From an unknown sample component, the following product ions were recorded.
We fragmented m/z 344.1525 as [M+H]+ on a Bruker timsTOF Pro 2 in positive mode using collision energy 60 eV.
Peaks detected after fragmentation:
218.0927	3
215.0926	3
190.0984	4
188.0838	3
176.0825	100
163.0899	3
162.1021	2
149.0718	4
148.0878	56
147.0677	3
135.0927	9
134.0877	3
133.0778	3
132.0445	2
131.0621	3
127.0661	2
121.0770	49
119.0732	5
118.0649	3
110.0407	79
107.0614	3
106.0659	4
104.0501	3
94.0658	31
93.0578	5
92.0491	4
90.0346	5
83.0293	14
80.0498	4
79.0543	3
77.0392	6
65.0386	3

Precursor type [M+H]+; M(neutral) = 344.1525 - 1.0073 = 343.1452 Da.
Accurate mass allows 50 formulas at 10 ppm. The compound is C17H18FN5O2 (+2.2 ppm, 11 rings plus double bonds).
Fragment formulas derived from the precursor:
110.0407 C6H5FN+, loss of C11H14N4O2
92.0491 C6H6N+, loss of C11H13FN4O2
80.0498 C5H6N+, loss of C12H13FN4O2
Structural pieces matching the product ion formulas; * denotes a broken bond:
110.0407 *Cc1ccc(F)cn1
92.0491 *Cc1ccc(*)cn1
80.0498 *c1ccc(*)nc1
Answer: C17H18FN5O2, Cc1nc2cc(O)nn2c(C)c1CCC(=O)NCc1ccc(F)cn1
